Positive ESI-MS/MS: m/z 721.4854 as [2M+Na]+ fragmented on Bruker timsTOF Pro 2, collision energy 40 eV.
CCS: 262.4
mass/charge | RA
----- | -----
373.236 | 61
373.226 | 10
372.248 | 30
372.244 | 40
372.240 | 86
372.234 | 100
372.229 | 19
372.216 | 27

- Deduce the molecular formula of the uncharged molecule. C18H31N5O2
